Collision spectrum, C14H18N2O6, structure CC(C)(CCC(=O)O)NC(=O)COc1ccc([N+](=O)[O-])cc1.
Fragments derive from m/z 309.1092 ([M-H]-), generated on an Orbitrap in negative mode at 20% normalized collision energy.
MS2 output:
mz_values: [112.0763, 138.0192, 152.0347, 195.0402, 204.9886, 309.1093]
intensity_values: [16, 100, 13, 3, 4, 87]
